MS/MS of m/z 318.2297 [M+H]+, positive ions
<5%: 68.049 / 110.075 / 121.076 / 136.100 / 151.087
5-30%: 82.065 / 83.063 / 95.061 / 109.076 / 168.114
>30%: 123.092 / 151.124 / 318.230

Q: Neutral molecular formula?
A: C17H27N5O
Q: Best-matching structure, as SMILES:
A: Cc1nn(C)c(C)c1CC(=O)NC(c1cnn(C)c1)C(C)(C)C
Q: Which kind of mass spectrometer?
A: Bruker timsTOF Pro 2
Q: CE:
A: 20/40/60 eV combined
Q: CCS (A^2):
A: 185.5
